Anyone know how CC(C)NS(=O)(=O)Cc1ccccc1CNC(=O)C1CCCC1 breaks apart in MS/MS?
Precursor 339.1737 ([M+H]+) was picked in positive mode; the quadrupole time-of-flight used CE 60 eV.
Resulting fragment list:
mass      height
69.071    45
77.040    89
91.056    311
93.071    496
105.071   25
117.058   67
118.066   274
120.082   999
CCS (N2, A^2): 181.3
